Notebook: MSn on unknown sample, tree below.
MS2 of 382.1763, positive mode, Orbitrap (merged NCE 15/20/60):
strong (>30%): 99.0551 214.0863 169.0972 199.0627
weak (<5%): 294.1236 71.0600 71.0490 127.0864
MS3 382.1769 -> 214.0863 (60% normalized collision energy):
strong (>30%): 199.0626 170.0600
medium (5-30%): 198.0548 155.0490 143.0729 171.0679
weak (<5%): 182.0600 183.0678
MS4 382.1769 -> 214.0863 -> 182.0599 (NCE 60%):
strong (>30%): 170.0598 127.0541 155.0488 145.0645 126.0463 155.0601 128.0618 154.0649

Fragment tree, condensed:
C21H24N3O4+ -(C8H12N2O2)-> C13H12NO2+ -(CH4O)-> C12H8NO+
Adduct: [M+H]+
Formula: C21H23N3O4
Smiles: COc1cc2c(cc1NC(=O)CC(C)=NNC(=O)C(C)C)oc1ccccc12
